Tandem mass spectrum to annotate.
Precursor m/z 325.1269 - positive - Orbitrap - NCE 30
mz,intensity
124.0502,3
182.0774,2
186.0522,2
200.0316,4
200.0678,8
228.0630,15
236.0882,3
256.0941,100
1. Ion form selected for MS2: [M+H]+
2. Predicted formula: C15H15F3N4O
3. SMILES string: O=C(CCn1ccnn1)N1CCCc2cc(C(F)(F)F)ccc21
